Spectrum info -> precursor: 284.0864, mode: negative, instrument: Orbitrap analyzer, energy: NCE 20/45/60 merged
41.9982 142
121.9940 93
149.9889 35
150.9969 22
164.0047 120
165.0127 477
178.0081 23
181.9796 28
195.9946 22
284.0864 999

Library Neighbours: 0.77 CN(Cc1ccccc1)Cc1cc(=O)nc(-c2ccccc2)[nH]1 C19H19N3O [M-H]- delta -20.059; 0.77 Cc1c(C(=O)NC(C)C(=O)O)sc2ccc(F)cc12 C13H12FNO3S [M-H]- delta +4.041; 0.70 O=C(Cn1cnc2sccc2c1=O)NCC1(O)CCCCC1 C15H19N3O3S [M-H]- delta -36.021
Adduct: [M-H]-
Neutral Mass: 285.0936
Candidate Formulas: C9H14F3N3O4 (+0.1 ppm), C15H15N3OS (+0.3 ppm), C10H18F2NO4P (-1.7 ppm), C11H18ClF2NO3 (-2.3 ppm), C13H17FNO3P (+2.3 ppm); 13 CHNOPSFCl formulas within 5 ppm
Formula: C15H15N3OS
Groups: secondary amine, benzene ring, thiophene, pyrimidine
Smiles: CC(NCc1nc(=O)c2sccc2[nH]1)c1ccccc1
Name: 2-{[(1-phenylethyl)amino]methyl}-3H,4H-thieno[3,2-d]pyrimidin-4-one
